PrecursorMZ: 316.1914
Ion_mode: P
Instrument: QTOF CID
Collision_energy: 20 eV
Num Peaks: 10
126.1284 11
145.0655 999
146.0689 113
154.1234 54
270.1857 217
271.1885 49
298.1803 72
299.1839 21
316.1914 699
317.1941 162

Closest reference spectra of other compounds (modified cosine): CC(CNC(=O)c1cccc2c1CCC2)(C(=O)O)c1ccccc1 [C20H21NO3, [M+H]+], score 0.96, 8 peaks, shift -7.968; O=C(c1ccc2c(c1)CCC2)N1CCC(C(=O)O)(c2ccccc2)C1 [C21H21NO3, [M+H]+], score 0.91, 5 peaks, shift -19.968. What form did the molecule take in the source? [M+H]+. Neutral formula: C19H25NO3. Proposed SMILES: CC(C)(C(=O)O)C1CCCN(C(=O)c2cccc(C3CC3)c2)C1.
